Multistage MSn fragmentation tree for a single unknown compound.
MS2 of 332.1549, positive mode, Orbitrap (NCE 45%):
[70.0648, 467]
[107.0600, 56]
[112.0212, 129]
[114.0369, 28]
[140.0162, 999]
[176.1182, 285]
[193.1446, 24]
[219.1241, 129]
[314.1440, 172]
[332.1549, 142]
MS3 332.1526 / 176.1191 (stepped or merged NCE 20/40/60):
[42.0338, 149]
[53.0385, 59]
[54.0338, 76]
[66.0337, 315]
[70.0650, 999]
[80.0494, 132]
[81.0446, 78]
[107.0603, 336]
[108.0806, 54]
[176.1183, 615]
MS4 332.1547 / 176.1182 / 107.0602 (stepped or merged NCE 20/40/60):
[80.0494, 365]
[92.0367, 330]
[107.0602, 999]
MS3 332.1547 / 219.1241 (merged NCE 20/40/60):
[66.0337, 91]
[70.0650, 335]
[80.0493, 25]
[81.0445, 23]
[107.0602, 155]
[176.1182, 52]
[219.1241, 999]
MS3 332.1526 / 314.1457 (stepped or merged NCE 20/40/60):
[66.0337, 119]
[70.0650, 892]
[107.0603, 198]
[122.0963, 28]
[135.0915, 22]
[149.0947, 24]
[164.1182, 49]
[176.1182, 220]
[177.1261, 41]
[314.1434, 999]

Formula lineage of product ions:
C16H22N5OS+, minus C6H8N2OS gives C10H14N3+, minus C4H7N gives C6H7N2+
C16H22N5OS+, minus C5H7NS gives C11H15N4O+
C16H22N5OS+, minus H2O gives C16H20N5S+
- What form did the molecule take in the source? [M+H]+
- Proposed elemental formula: C16H21N5OS
- Propose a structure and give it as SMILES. Cc1cc(N2CCCC2)nc(CNC(=O)c2sc(C)nc2C)n1
